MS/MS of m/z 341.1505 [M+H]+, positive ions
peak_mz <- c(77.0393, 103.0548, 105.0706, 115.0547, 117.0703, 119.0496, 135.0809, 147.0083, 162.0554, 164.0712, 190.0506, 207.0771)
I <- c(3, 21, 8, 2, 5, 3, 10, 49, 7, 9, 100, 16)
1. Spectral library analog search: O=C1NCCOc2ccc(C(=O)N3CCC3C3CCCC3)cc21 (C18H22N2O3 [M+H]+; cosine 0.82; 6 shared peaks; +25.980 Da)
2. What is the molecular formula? C19H20N2O4
3. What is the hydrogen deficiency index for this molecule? 11
4. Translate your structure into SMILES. COCC(NC(=O)c1ccc2c(c1)C(=O)NCCO2)c1ccccc1
5. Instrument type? Bruker timsTOF Pro 2
6. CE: 40 eV
7. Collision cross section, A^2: 183.0
